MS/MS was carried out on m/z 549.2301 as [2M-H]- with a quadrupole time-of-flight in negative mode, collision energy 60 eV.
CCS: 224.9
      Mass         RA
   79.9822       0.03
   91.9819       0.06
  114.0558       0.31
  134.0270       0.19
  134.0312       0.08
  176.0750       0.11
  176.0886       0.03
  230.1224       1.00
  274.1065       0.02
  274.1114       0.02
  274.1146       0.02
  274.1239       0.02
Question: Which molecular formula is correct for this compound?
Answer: C12H21NO4S
Question: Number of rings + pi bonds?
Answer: 3
Question: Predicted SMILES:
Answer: O=C(O)C1CCN(S(=O)(=O)CC2CCCCC2)C1
Question: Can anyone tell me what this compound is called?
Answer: 1-cyclohexylmethanesulfonylpyrrolidine-3-carboxylic acid
